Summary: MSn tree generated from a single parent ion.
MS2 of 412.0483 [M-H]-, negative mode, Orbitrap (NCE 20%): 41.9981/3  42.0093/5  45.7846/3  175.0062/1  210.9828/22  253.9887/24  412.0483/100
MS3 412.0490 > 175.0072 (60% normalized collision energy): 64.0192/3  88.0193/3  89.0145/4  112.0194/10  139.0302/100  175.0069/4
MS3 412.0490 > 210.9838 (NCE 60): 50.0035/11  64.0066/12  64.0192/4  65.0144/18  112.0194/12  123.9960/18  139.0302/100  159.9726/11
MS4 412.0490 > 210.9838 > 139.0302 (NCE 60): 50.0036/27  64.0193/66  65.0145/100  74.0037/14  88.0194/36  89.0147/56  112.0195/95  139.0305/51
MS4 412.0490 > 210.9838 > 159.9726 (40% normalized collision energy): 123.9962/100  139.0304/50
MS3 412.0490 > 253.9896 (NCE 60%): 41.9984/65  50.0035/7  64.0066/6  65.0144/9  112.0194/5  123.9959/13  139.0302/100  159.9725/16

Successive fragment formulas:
C18H12Cl2N7O- -(C9H8ClN5O)-> C9H4ClN2-
C18H12Cl2N7O- -(C9H7N5O)-> C9H5Cl2N2- -(Cl2H2)-> C9H3N2-
C18H12Cl2N7O- -(C9H7N5O)-> C9H5Cl2N2- -(C3HN)-> C6H4Cl2N-
C18H12Cl2N7O- -(C8H6N4)-> C10H6Cl2N3O-
{"formula": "C18H13Cl2N7O", "smiles": "c1cn(-c2ccc(Cl)cc2Cl)nc1C(=O)NC(c1ccccc1)c1nn[nH]n1"}
